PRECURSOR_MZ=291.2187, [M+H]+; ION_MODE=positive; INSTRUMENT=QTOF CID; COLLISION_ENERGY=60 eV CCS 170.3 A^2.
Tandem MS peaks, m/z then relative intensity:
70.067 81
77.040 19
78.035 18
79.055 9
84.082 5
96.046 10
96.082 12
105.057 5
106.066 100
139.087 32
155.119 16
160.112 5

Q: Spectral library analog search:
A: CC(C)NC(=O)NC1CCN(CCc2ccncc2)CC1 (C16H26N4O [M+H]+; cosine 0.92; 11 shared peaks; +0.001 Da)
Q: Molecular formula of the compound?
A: C16H26N4O
Q: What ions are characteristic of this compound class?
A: 84.082 = tetrahydropyridinium (piperidine type)
Q: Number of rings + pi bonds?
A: 6
Q: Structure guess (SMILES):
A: CCCNC(=O)NC1CCN(CCc2ccncc2)CC1
